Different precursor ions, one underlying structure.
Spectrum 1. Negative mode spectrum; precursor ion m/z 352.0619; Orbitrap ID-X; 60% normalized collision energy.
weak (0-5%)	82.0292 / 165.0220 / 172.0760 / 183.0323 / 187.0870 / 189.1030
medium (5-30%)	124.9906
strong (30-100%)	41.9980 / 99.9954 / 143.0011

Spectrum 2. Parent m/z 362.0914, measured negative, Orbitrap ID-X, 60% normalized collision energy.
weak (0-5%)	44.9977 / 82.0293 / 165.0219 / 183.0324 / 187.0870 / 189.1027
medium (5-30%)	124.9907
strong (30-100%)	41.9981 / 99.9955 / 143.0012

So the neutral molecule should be 317.0925 from 352.0619 as [M+Cl]-, 317.0932 from 362.0914 as [M+HCOO]-.
Formula: C16H16ClN3O2
Fragments: from the [M+HCOO]- precursor, 143.0012 C5H4ClN2O-; 124.9907 C5H2ClN2-; 99.9955 C4H3ClN-; 82.0293 C4H4NO-; 41.9981 CNO-
Smiles: O=C1CCC(NC(=O)c2cc(Cl)c[nH]2)C(c2ccccc2)N1
